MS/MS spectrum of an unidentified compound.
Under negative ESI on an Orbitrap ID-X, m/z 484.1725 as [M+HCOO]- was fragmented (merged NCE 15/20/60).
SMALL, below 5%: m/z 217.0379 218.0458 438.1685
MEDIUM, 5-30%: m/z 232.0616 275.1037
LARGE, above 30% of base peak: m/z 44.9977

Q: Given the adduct [M+HCOO]-, what is the neutral mass? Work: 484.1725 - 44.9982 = 439.1743 Da.
Within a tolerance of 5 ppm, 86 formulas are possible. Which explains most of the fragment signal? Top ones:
C23H25N3O6 -0.1 ppm, 100%
C19H29F4N3S2 +0.9 ppm, 100%
C17H26FN9S2 +1.4 ppm, 100%
Equal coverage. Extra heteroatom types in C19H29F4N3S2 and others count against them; C23H25N3O6 stands (-0.1 ppm, RDBE 13).
Assign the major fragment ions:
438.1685 C23H24N3O6-, loss of formic acid from the adduct (CH2O2)
275.1037 C14H15N2O4-, loss of C10H11NO4
232.0616 C12H10NO4-, loss of C12H16N2O4
Suggested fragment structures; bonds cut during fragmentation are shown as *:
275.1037 *Cn1nc(-c2cc(OC)c(OC)c(OC)c2)ccc1=O
Annotation: COc1cccc(CNC(=O)Cn2nc(-c3cc(OC)c(OC)c(OC)c3)ccc2=O)c1, C23H25N3O6
